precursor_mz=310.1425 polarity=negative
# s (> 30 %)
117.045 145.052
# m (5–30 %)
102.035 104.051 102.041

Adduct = [M-H]-
Candidate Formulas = C12H26NO6P (0.0 ppm), C15H17N7O (+1.0 ppm), C11H22FN3O6 (+1.6 ppm), C14H21F4NO2 (-3.4 ppm); 29 CHNOPSFCl formulas within 10 ppm
Formula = C15H17N7O
Fragments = 145.052 C7H5N4-
Smiles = Cc1nn(C)c(C)c1NC(=O)Cn1nnc(-c2ccccc2)n1
Name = 2-(5-phenyl-2H-1,2,3,4-tetrazol-2-yl)-N-(1,3,5-trimethyl-1H-pyrazol-4-yl)acetamide
Instrument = Bruker timsTOF Pro 2
Collision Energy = 40 eV
Ccs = 181.7
